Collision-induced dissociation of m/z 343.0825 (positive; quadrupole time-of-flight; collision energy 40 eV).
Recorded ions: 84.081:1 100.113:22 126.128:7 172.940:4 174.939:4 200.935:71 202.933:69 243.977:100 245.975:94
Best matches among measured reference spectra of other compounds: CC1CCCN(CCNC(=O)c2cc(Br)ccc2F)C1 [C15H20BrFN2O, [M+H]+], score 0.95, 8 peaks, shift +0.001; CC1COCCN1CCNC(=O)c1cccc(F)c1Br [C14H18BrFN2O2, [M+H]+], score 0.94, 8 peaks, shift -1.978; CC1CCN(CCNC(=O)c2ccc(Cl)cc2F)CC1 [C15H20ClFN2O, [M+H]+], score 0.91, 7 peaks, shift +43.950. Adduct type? [M+H]+. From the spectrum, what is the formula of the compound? C15H20BrFN2O. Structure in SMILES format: CC1CCN(CCNC(=O)c2cc(F)cc(Br)c2)CC1.
